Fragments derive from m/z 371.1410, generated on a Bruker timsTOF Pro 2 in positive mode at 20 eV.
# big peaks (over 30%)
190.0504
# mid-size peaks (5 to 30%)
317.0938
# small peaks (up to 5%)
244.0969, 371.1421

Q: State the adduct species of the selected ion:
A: [M+H]+
Q: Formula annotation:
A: C20H19FN2O4
Q: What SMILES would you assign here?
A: O=C(Nc1cc(F)ccc1OCC1CC1)c1cccc(N2CCOC2=O)c1
